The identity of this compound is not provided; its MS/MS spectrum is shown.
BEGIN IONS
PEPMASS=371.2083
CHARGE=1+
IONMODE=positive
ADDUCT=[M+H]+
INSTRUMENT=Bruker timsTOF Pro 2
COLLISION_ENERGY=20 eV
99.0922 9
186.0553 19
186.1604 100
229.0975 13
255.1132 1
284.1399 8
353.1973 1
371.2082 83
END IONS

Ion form [M+H]+; neutral M computed as 371.2083 - 1.0073 = 370.2010.
Within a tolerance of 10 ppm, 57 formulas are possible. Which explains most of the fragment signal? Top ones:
C13H26N10OS -0.4 ppm, 100%
C14H32Cl2N6O -1.2 ppm, 100%
C20H26N4O3 +1.4 ppm, 100%
C10H24F2N10O3 +2.5 ppm, 100%
C15H27ClN8O +3.8 ppm, 100%
Result: C20H26N4O3 (+1.4 ppm, RDBE 10). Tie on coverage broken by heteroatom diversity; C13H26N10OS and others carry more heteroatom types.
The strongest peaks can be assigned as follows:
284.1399 C16H18N3O2+, loss of C4H9NO
229.0975 C13H13N2O2+, loss of C7H14N2O
186.1604 C9H20N3O+, loss of C11H7NO2
186.0553 C11H8NO2+, loss of C9H19N3O
99.0922 C5H11N2+, loss of C15H16N2O3
These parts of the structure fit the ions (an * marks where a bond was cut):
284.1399 *CN1CCN(C(=O)c2cnc3c(C)cccc3c2O)CC1
186.1604 *N1CCN(CC(=O)NC(C)C)CC1
186.0553 *C(=O)c1cnc2c(C)cccc2c1O
99.0922 *CN1CCN(*)CC1
Pretty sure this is 2-[4-(4-hydroxy-8-methylquinoline-3-carbonyl)piperazin-1-yl]-N-(propan-2-yl)acetamide, C20H26N4O3, SMILES Cc1cccc2c(O)c(C(=O)N3CCN(CC(=O)NC(C)C)CC3)cnc12.
